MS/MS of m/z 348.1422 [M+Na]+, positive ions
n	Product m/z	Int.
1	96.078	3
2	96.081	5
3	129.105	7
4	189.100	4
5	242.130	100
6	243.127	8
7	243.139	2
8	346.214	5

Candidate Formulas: C12H20ClN9 (-0.1 ppm), C16H23NO6 (+1.4 ppm), C17H19N5O2 (-2.8 ppm), C12H25ClFN5S (+8.2 ppm), C13H27NO6S (-9.0 ppm); 29 CHNOPSFCl formulas within 10 ppm
Formula: C17H19N5O2
Precursor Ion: C17H19N5NaO2+
Groups: amide; tertiary amine; nitrile; benzene ring; piperidine
Smiles: c1cc(C#N)cc(C(=O)NC2CCCN(Cc3noc(C)n3)C2)c1
Instrument: Bruker timsTOF Pro 2
Collision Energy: 20 eV
Ccs: 190.7
